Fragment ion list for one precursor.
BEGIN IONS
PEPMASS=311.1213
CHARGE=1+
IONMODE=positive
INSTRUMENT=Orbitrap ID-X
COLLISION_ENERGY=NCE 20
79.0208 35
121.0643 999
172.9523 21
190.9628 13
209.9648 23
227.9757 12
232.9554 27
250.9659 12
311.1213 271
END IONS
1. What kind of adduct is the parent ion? [M+H]+
2. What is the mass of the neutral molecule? 310.1140
3. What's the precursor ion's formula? C18H19N2OS+
4. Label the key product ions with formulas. 121.0643 C8H9O+
5. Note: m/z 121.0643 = C8H9O+
6. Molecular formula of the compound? C18H18N2OS
7. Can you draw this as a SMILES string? COc1cccc(CSc2nc3c(cc2C#N)CCCC3)c1
8. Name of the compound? 2-[(3-methoxybenzyl)sulfanyl]-5,6,7,8-tetrahydro-3-quinolinecarbonitrile
